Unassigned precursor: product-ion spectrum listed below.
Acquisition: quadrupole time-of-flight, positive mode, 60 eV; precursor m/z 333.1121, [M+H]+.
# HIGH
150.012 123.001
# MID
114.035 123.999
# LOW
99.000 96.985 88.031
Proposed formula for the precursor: C16H18ClN4O2+. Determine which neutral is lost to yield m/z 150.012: C8H13N3O2. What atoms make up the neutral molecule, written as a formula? C16H17ClN4O2. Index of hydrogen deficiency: 10. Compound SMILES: Cc1noc(C2CN(Cc3ccc(C#N)cc3Cl)CC(C)O2)n1.
